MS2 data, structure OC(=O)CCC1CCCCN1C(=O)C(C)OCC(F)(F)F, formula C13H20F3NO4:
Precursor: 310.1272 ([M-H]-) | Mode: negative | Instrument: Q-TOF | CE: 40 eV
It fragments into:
mass=68.996, height=184 = CF3-
mass=79.000, height=245 = C2HF2O-
mass=82.030, height=141 = C4H4NO-
mass=99.006, height=101 = C2H2F3O-
mass=110.025, height=88 = C5H4NO2-
mass=130.030, height=88 = C5H5FNO2-
mass=134.098, height=81 = C9H12N-
mass=138.093, height=66 = C8H12NO-
mass=156.103, height=1000 = C8H14NO2-
mass=166.124, height=133 = C10H16NO-
mass=178.124, height=182 = C11H16NO-
mass=198.129, height=156
